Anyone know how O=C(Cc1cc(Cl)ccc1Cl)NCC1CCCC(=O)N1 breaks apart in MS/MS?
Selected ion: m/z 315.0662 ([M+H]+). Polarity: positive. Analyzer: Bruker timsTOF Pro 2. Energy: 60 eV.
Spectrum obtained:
67.0540 6 C5H7+
70.0650 5 C4H8N+
84.0804 7 C5H10N+
89.0383 8 C7H5+
98.9999 7
112.0756 6 C6H10NO+
123.0001 23 C7H4Cl+
124.0067 12 C7H5Cl+
158.9767 100 C7H5Cl2+
Ion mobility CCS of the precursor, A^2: 172.9
